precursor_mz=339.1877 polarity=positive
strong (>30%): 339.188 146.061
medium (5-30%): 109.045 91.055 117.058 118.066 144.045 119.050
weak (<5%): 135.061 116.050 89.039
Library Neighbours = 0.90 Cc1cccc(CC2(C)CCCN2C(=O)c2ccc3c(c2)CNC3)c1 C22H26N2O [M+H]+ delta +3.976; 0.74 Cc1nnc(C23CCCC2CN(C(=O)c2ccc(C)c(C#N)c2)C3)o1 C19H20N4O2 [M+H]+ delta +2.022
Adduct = [M+H]+
Formula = C21H23FN2O
Fragments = 146.061 C9H8NO+, 144.045 C9H6NO+, 135.061 C9H8F+, 119.050 C8H7O+, 118.066 C8H8N+, 117.058 C8H7N+, 109.045 C7H6F+
Diagnostic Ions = 109.045 = fluorobenzyl
Rdbe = 11
Groups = amide, secondary amine, benzene ring, piperidine, aryl fluoride
Smiles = O=C(c1ccc2c(c1)CNC2)N1CCC(Cc2ccccc2F)CC1
Instrument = Bruker timsTOF Pro 2
Collision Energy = 20/40/60 eV combined
Ccs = 188.9
